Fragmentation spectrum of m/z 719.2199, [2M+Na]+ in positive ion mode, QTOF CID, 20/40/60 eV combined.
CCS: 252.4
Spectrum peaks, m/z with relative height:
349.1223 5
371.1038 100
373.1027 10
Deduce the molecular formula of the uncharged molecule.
C17H20N2O4S
Main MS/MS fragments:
371.1038 C17H20N2NaO4S+
